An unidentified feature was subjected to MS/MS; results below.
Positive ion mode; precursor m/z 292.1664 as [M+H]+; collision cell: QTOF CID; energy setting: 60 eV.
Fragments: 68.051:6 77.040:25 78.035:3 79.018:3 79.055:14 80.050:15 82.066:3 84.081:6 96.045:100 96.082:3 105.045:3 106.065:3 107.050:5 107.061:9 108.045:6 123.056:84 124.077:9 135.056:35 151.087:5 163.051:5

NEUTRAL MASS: 291.1583
PRECURSOR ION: C15H22N3O3+
FRAGMENTS: 135.056 C7H7N2O+, 123.056 C6H7N2O+, 107.061 C6H7N2+, 96.045 C5H6NO+, 80.050 C5H6N+
FORMULA: C15H21N3O3
RDBE: 7
GROUPS: amide, pyrimidine
SMILES: O=C(Cn1cnc(C2CCC2)cc1=O)NCC1CCCO1
NAME: 2-(4-cyclobutyl-6-oxo-1,6-dihydropyrimidin-1-yl)-N-[(oxolan-2-yl)methyl]acetamide
